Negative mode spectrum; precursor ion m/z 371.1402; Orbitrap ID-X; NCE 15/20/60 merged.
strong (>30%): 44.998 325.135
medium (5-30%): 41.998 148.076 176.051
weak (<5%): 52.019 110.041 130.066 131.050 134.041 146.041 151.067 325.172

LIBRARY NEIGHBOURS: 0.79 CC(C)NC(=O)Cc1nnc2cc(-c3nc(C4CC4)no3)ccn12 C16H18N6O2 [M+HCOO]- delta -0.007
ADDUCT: [M+HCOO]-
FORMULA: C19H19FN2O2
PRECURSOR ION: C20H20FN2O4-
DIAGNOSTIC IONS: 41.998 = cyanate
RDBE: 11
SMILES: O=C(CCc1ccccc1)NC1CC(=O)N(c2ccc(F)cc2)C1
